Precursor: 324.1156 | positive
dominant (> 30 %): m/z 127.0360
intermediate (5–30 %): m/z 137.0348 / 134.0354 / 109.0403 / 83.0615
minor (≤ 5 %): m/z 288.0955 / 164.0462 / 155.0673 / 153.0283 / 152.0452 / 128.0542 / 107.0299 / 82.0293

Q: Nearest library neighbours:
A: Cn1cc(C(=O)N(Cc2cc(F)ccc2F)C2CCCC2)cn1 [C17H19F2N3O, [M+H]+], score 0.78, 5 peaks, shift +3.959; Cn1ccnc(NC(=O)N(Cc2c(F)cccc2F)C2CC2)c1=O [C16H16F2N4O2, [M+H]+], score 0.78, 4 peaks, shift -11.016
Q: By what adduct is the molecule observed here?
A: [M+H]+
Q: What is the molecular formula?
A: C15H15F2N3O3
Q: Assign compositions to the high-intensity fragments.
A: 152.0452 C6H6N3O2+; 137.0348 C6H5N2O2+; 134.0354 C6H4N3O+; 127.0360 C7H5F2+; 83.0615 C4H7N2+; 82.0293 C4H4NO+
Q: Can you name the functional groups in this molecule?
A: carboxylic acid, amide, benzene ring, pyrazole, aryl fluoride
Q: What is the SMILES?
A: c1c(F)cc(F)cc1C(C)CNC(=O)c1c(C(=O)O)cnn1C
Q: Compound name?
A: 5-{[2-(3,5-difluorophenyl)propyl]carbamoyl}-1-methyl-1H-pyrazole-4-carboxylic acid
Q: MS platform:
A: Bruker timsTOF Pro 2
Q: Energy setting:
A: 40 eV
Q: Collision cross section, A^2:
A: 171.4
